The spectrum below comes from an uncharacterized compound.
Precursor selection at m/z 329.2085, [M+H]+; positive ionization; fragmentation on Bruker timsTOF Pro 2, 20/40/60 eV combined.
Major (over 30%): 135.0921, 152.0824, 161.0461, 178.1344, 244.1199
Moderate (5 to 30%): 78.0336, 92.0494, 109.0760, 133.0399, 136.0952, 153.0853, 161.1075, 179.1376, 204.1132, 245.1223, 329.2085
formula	C17H24N6O
rdbe	9
smiles	Cc1ccnc(N2CCN(C(=O)Nc3c(C)nn(C)c3C)CC2)c1
